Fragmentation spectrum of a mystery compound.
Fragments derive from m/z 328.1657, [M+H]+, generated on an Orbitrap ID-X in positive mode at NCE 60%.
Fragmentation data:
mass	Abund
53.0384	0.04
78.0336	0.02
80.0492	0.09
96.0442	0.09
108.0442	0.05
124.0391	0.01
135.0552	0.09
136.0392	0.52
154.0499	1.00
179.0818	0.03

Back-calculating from [M+H]+, 328.1657 - 1.0073 yields a neutral mass of 327.1584 Da.
Note: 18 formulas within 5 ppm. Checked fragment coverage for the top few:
C18H21N3O3 +0.4 ppm, 100%
C15H22FN3O4 -3.1 ppm, 100%
C16H26NO4P -4.7 ppm, 94%
Coverage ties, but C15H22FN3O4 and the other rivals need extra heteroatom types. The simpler C18H21N3O3 is right (+0.4 ppm; RDBE 10).
So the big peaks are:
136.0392 C7H6NO2+, loss of C11H16N2O
135.0552 C7H7N2O+, loss of C11H15NO2
108.0442 C6H6NO+, loss of C12H16N2O2
96.0442 C5H6NO+, loss of C13H16N2O2
80.0492 C5H6N+, loss of C13H16N2O3
Output: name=3-[4-(2-methoxyphenyl)piperazine-1-carbonyl]-1-methyl-1,2-dihydropyridin-2-one; formula=C18H21N3O3; smiles=N1(C(=O)c2cccn(C)c2=O)CCN(c2ccccc2OC)CC1
Isomers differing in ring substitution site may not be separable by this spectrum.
